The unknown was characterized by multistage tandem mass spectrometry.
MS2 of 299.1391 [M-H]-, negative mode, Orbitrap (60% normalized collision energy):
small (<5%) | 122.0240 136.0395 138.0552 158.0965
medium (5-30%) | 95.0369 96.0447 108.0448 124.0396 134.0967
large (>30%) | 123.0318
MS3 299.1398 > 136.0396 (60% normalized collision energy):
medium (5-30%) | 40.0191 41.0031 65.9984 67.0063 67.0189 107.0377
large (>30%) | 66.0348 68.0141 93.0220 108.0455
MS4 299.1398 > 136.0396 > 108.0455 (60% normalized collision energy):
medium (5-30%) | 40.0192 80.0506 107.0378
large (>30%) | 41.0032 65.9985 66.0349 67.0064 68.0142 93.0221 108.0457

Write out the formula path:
C17H19N2O3- -(C10H13NO)-> C7H6NO2- -(CO)-> C6H6NO-
- What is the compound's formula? C17H20N2O3
- Top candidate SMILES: Cc1[nH]ccc(=O)c1OCC(=O)Nc1ccc(C(C)C)cc1
